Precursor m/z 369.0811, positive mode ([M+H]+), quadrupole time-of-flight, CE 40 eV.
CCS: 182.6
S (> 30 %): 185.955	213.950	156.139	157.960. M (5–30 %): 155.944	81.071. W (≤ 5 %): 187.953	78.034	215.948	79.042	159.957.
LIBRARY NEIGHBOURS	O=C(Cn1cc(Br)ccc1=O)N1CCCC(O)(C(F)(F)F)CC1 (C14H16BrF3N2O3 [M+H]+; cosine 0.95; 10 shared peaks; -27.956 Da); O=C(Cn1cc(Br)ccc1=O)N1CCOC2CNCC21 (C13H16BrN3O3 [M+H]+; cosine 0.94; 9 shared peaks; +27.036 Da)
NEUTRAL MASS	368.0736
FORMULA	C16H21BrN2O3
FRAGMENTS	213.950 C7H5BrNO2+; 185.955 C6H5BrNO+; 157.960 C5H5BrN+; 156.139 C9H18NO+; 155.944 C5H3BrN+
GROUPS	amide; pyridine; pyrrolidine; aryl bromide
NAME	5-bromo-1-(2-{2-ethoxy-6-azaspiro[3.4]octan-6-yl}-2-oxoethyl)-1,2-dihydropyridin-2-one
SMILES	CCOC1CC2(CCN(C(=O)Cn3cc(Br)ccc3=O)C2)C1
